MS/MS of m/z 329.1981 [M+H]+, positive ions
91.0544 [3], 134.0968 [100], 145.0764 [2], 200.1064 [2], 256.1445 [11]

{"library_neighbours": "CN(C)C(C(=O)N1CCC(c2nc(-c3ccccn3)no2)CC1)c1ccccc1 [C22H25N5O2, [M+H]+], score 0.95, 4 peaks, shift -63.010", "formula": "C18H24N4O2", "precursor_ion": "C18H25N4O2+", "fragments": "256.1445 C15H18N3O+; 134.0968 C9H12N+", "diagnostic_ions": "91.0544 = benzyl/tropylium", "rdbe": "9", "smiles": "Cc1noc(C2CCCN(C(=O)C(c3ccccc3)N(C)C)C2)n1", "instrument": "Bruker timsTOF Pro 2", "collision_energy": "40 eV", "ccs": "175.7"}
